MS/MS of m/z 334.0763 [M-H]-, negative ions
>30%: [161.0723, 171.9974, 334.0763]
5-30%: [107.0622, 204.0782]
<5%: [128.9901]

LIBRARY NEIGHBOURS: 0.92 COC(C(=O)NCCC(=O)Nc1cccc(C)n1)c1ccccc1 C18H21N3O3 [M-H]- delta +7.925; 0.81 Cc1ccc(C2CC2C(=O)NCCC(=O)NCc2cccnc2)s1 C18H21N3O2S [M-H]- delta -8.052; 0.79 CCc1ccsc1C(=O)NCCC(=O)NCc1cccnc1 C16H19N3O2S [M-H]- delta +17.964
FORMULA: C16H15ClFN3O2
FRAGMENTS: 204.0782 C10H10N3O2-, 171.9974 C7H4ClFNO-, 161.0723 C9H9N2O-
SMILES: Cc1ccc(NC(=O)CCNC(=O)c2ccc(Cl)cc2F)nc1
INSTRUMENT: Bruker timsTOF Pro 2
COLLISION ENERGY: 20 eV
CCS: 177.5
